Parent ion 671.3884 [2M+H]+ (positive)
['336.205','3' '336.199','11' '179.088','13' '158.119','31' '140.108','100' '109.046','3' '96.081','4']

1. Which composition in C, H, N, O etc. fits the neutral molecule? C19H26FNO3
2. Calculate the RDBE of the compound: 7
3. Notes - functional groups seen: carboxylic acid, amide, benzene ring, piperidine, aryl fluoride
4. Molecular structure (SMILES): CC(CC(=O)N1CCCC(CCC(=O)O)C1)Cc1cccc(F)c1
5. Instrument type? Bruker timsTOF Pro 2
6. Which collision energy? 60 eV
7. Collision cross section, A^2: 242.4
